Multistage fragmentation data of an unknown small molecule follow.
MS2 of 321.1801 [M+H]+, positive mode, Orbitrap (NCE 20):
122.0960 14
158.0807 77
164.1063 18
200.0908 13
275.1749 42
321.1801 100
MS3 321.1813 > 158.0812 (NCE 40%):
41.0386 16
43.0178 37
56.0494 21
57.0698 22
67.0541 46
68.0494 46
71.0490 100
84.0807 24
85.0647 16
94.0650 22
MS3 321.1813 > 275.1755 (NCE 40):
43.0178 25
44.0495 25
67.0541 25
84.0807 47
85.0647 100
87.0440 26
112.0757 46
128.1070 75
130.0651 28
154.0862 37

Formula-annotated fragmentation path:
C17H25N2O4+ -(C10H13NO)-> C7H12NO3+
C17H25N2O4+ -(CH2O2)-> C16H23N2O2+
Q: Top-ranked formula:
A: C17H24N2O4
Q: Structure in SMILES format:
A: CCc1ccccc1NC(=O)CC(NCC1CCCO1)C(=O)O
